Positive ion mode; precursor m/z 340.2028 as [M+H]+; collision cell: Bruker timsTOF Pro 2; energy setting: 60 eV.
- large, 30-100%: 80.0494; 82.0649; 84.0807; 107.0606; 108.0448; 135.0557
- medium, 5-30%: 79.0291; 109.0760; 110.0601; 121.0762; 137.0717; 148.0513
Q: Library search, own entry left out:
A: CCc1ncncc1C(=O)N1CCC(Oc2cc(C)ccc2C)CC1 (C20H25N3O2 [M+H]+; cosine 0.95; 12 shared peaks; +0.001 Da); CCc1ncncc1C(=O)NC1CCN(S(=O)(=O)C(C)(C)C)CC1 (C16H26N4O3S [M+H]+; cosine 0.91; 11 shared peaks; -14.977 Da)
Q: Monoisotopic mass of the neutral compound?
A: 339.1947
Q: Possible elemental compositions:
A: C11H27FN7O2P (+2.2 ppm), C20H25N3O2 (+2.5 ppm), C10H23F2N9O2 (+3.7 ppm), C12H29N5O4S (+4.4 ppm); 29 CHNOPSFCl formulas within 10 ppm
Q: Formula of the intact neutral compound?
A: C20H25N3O2
Q: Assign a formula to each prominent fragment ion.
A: 135.0557 C7H7N2O+; 107.0606 C6H7N2+; 80.0494 C5H6N+
Q: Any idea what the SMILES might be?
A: CCc1ncncc1C(=O)N1CCC(Oc2ccc(C)c(C)c2)CC1
Q: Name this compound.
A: 5-[4-(3,4-dimethylphenoxy)piperidine-1-carbonyl]-4-ethylpyrimidine
